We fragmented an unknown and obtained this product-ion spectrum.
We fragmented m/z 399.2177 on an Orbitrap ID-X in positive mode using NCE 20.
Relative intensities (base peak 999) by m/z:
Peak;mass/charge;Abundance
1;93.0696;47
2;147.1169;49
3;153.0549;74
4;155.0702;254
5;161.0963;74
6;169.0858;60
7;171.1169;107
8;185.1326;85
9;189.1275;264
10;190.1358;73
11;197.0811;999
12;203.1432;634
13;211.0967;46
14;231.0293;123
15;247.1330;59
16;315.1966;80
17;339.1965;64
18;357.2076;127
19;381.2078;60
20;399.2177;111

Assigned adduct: [M+H-2H2O]+. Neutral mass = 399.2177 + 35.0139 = 434.2316 Da.
5 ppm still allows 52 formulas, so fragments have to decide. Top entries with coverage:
C21H35FO8 -0.1 ppm, 96%
C17H34N6O5S +1.0 ppm, 100%
C24H34O7 +2.5 ppm, 100%
C12H35ClN10O3S +2.9 ppm, 90%
C22H36F2O4S +3.0 ppm, 100%
Tied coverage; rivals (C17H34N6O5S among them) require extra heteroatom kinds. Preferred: C24H34O7, +2.5 ppm, RDBE 8.
Peak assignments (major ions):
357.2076 C22H29O4+, loss of C2H2O
203.1432 C14H19O+, loss of C10H12O4
197.0811 C10H13O4+, loss of C14H18O
189.1275 C13H17O+, loss of C11H14O4
185.1326 C14H17+, loss of C10H14O5
171.1169 C13H15+, loss of C11H16O5
155.0702 C8H11O3+, loss of C16H20O2
Explained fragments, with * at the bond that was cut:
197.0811 *C(C)(O)c1oc(=O)c(C)c(OC)c1C
155.0702 *c1oc(=O)c(C)c(OC)c1C
NPClassifier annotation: Polyketides > Linear polyketides
The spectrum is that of Verrucosidinol, C24H34O7, SMILES COc1c(C)c(C(C)(O)C(O)C(C)=CC(C)=CC2(C)OC(C)C3(C)OC23)oc(=O)c1C.
